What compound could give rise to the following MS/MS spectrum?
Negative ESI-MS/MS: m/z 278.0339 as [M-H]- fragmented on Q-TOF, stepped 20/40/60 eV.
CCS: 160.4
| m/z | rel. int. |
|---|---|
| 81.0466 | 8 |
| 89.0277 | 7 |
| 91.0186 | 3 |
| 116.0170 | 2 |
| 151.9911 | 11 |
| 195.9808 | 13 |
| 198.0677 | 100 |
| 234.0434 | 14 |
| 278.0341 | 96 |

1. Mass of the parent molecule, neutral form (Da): 279.0411
2. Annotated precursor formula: C12H9ClN3O3-
3. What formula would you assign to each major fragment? 234.0434 C11H9ClN3O-, 198.0677 C11H8N3O-, 195.9808 C8H3ClNO3-
4. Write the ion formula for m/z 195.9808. C8H3ClNO3-
5. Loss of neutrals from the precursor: CO2 (carbon dioxide) to 234.0434
6. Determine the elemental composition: C12H10ClN3O3
7. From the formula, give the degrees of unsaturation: 9
8. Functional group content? carboxylic acid; amide; benzene ring; pyrazole; aryl chloride
9. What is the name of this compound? 3-chloro-5-(1-methyl-1H-pyrazole-5-amido)benzoic acid
10. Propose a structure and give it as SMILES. Cn1nccc1C(=O)Nc1cc(Cl)cc(C(=O)O)c1
